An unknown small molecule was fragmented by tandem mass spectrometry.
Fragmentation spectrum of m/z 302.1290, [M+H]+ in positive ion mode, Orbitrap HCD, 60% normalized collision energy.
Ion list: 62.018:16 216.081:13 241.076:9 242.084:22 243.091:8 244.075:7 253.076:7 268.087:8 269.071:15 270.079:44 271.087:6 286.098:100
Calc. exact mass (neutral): 301.1215
Ion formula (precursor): C19H16N3O+
Fragment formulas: 286.098 C18H12N3O+, 270.079 C18H10N2O+, 269.071 C18H9N2O+, 242.084 C17H10N2+, 241.076 C17H9N2+
What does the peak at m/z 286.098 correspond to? C18H12N3O+
What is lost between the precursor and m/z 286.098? CH4
Determine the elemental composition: C19H15N3O
Rings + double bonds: 14
Which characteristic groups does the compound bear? methoxy; nitrile; benzene ring; pyridine
Elucidated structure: COc1nc(N)c(C#N)c(-c2ccccc2)c1-c1ccccc1
